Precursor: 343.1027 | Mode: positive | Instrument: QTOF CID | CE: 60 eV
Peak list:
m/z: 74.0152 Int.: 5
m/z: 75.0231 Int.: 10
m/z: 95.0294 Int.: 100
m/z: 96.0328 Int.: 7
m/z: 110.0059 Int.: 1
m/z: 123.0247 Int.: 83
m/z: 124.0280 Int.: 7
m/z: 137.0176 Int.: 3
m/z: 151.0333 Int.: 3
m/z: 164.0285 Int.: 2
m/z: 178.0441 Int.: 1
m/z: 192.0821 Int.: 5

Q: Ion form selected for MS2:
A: [M+H]+
Q: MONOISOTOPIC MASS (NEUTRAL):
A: 342.0951
Q: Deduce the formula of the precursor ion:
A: C17H16FN4OS+
Q: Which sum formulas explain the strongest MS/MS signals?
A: 192.0821 C11H11FNO+, 123.0247 C7H4FO+, 95.0294 C6H4F+, 75.0231 C6H3+
Q: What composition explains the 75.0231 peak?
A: C6H3+
Q: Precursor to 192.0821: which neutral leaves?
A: C6H5N3S
Q: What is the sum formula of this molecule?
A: C17H15FN4OS
Q: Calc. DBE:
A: 12
Q: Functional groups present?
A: amide; aniline nitrogen; benzene ring; pyridine; piperazine; thiazole; aryl fluoride
Q: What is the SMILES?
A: O=C(c1cccc(F)c1)N1CCN(c2nc3cccnc3s2)CC1
Q: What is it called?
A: 1-(3-fluorobenzoyl)-4-{[1,3]thiazolo[5,4-b]pyridin-2-yl}piperazine
